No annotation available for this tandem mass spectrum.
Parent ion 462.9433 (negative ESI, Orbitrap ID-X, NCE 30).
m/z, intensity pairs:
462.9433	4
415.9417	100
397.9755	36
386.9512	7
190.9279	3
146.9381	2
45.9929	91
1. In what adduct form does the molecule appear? [M-H]-
2. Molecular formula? C13H4Cl2F6N4O4
3. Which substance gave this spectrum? Fluazinam
4. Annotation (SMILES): O=[N+]([O-])c1cc(C(F)(F)F)c(Cl)c([N+](=O)[O-])c1Nc1ncc(C(F)(F)F)cc1Cl
